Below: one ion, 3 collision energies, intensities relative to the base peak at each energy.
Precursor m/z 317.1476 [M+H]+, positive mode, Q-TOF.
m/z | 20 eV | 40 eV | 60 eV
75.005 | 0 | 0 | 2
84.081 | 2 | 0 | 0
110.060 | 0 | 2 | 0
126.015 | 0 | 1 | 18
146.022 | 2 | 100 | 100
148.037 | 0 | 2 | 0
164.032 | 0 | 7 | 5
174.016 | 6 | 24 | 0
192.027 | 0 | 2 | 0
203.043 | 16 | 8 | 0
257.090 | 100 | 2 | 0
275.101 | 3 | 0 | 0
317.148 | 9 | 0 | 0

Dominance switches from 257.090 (C12H12F3N2O+) to 146.022 (C6H3F3N+) across the collision energy range.
Molecular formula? C15H19F3N2O2. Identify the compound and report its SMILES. CC(C)OC1CCN(C(=O)c2ccc(C(F)(F)F)cn2)CC1.
